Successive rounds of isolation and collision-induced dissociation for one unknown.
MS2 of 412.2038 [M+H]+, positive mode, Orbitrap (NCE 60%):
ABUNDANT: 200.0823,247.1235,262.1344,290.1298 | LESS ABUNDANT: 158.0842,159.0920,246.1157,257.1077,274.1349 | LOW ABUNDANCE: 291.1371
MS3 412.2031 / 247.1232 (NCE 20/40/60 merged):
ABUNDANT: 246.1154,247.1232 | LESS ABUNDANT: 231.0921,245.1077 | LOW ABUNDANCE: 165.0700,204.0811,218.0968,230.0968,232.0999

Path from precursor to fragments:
C26H26N3O2+, minus C9H11NO2 gives C17H15N2+
- Which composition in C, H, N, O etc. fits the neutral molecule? C26H25N3O2
- Give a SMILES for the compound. CCc1ccc(OCc2ccccc2C(=O)Nc2ccc3nc(C)cc(N)c3c2)cc1
